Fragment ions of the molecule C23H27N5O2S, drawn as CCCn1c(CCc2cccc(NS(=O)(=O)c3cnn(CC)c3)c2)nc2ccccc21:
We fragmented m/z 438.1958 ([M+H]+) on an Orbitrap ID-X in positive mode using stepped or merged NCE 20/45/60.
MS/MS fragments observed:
> 30 %	236.1180, 237.1261, 85.0644, 202.0861, 145.0757, 237.1048, 205.0428
